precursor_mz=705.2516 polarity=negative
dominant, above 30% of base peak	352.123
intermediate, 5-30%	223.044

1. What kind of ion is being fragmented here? [2M-H]-
2. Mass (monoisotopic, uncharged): 353.1297
3. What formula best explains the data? C17H23NO5S
4. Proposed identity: 1-[2-(3-phenylpropanesulfonyl)acetyl]piperidine-2-carboxylic acid
5. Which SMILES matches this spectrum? O=C(O)C1CCCCN1C(=O)CS(=O)(=O)CCCc1ccccc1
6. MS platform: Bruker timsTOF Pro 2
7. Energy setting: 20 eV
8. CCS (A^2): 255.7
